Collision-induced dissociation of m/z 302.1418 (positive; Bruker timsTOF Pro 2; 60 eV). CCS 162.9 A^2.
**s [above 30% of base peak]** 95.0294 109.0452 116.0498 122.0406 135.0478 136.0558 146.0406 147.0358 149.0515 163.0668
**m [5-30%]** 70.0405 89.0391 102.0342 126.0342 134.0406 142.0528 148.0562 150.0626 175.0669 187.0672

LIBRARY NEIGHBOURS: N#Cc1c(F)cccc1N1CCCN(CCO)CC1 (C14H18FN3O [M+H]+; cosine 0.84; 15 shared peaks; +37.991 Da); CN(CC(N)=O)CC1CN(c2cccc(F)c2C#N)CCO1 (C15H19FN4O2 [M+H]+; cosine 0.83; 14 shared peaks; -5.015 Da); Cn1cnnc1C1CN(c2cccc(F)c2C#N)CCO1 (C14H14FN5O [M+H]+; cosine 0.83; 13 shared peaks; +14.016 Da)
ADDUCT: [M+H]+
CANDIDATE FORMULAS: C15H16FN5O (+2.1 ppm), C15H19N5S (-5.3 ppm), C10H16F5N5 (+6.4 ppm), C11H25Cl2N3O2 (+7.1 ppm), C12H20FN5OS (-9.1 ppm); 30 CHNOPSFCl formulas within 10 ppm
FORMULA: C15H16FN5O
DIAGNOSTIC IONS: 109.0452 = fluorobenzyl
SMILES: CCn1cnnc1C1CN(c2cccc(F)c2C#N)CCO1
